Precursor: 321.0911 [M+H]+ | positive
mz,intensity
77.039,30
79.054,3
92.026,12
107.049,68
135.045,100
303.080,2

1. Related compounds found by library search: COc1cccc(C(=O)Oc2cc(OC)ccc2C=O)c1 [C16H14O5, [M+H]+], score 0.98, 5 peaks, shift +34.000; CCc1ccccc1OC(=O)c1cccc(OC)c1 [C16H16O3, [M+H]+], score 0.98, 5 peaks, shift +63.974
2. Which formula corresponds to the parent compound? C15H16N2O4S
3. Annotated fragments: 135.045 C8H7O2+, 107.049 C7H7O+, 92.026 C6H4O+, 79.054 C6H7+, 77.039 C6H5+
4. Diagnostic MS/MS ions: 135.045 = methylenedioxybenzyl or methoxybenzoyl, 77.039 = phenyl
5. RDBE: 9
6. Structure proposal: CCc1nc(NC(=O)c2cccc(OC)c2)sc1C(=O)OC
7. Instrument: Bruker timsTOF Pro 2
8. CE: 40 eV
9. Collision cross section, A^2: 175.6
